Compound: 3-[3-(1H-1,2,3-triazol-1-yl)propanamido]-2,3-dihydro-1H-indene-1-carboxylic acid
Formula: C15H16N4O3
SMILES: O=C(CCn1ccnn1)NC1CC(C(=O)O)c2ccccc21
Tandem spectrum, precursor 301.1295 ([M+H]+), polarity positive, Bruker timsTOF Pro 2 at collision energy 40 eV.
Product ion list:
mz,intensity,formula
133.066,100,C9H9O+
115.055,99,C9H7+
117.071,25,C9H9+
72.045,15,C3H6NO+
105.071,14,C8H9+
141.077,10,C5H9N4O+
161.061,6,C10H9O2+
91.055,4,C7H7+
143.051,3,C10H7O+
103.055,3,C8H7+
